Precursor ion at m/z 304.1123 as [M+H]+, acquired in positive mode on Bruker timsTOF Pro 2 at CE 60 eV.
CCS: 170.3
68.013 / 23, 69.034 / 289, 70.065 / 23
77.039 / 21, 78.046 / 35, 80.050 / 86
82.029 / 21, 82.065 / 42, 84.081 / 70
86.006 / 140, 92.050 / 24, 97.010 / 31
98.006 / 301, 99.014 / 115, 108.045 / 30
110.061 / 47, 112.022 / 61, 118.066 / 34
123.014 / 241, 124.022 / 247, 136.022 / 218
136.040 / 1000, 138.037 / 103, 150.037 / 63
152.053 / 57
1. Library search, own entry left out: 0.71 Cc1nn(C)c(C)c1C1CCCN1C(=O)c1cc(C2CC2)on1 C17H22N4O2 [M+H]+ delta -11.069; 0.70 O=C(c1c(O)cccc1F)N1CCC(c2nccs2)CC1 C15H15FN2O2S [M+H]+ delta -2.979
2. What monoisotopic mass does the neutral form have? 303.1041
3. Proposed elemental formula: C15H17N3O2S
4. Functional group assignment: amide; piperidine; thiazole
5. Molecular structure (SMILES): O=C(c1cc(C2CC2)on1)N1CCCCC1c1nccs1
